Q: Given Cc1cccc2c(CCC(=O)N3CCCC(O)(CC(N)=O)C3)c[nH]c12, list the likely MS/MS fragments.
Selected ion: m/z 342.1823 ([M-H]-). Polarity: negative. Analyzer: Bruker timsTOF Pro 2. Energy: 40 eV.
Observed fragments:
peak_list:
  96.0460: 4  # C5H6NO-
  98.0618: 21  # C5H8NO-
  140.0721: 100  # C7H10NO2-
  283.1457: 8  # C17H19N2O2-
